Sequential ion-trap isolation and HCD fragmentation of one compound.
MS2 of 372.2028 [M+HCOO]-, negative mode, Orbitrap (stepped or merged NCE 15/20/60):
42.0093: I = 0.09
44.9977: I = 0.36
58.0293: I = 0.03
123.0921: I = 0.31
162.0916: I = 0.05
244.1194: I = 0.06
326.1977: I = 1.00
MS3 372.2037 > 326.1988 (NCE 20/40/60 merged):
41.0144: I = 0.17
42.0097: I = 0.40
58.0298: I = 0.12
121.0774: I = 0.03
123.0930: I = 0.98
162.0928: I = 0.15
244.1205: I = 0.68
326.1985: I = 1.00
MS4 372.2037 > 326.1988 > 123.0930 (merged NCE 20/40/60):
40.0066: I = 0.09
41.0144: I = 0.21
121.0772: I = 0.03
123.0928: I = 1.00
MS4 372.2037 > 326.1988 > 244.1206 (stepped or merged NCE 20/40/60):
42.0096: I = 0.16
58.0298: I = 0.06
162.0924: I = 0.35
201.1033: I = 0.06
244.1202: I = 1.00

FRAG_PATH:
C19H26N5O3- -(CH2O2)-> C18H24N5O- -(C6H10)-> C12H14N5O-
FORMULA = C18H25N5O
SMILES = O=C(CCCc1ccccc1)NCc1nnnn1C1CCCCC1
